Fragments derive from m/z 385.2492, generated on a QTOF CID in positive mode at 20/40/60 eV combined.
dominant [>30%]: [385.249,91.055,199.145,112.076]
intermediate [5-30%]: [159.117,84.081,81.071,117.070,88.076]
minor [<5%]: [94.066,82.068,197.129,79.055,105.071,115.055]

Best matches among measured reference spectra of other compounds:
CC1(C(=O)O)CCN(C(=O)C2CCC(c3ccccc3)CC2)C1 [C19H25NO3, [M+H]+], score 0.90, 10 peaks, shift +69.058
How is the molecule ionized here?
[M+H]+
Elemental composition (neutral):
C23H32N2O3
Can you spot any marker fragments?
91.055 = benzyl/tropylium, 84.081 = tetrahydropyridinium (piperidine type)
2D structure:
O=C(C1CCN(C(=O)C2CCC(c3ccccc3)CC2)CC1)N1CCOCC1
